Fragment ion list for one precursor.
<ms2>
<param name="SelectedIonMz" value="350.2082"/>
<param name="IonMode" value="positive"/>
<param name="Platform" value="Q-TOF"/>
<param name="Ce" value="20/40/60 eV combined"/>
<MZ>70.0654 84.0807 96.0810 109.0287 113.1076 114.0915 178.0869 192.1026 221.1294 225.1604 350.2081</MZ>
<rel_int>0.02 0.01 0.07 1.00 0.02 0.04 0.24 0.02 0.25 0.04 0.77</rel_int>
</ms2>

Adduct [M+H]+ -> M = 350.2082 - 1.0073 = 349.2009 Da
Mass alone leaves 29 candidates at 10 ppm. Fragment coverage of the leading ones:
C11H27N9O2S +0.2 ppm, 85%
C18H27N3O4 +2.2 ppm, 100%
C16H24FN7O -4.9 ppm, 100%
C14H23N9O2 +9.9 ppm, 100%
The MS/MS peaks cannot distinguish C18H27N3O4 from C14H23N9O2. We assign C18H27N3O4 (+2.2 ppm error, RDBE 7).
Explained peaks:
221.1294 C12H17N2O2+, loss of C6H11NO2
178.0869 C10H12NO2+, loss of C8H16N2O2
114.0915 C6H12NO+, loss of C12H16N2O3
109.0287 C6H5O2+, loss of C12H23N3O2
96.0810 C6H10N+, loss of C12H18N2O4
Bond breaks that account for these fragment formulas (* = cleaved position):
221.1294 *CN1CCC(NC(=O)c2ccoc2C)CC1
109.0287 *C(=O)c1ccoc1C
96.0810 *CN1CCC(*)CC1
Everything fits Cc1occc1C(=O)NC1CCN(CC(=O)NCC2CCCO2)CC1, a C18H27N3O4 molecule.
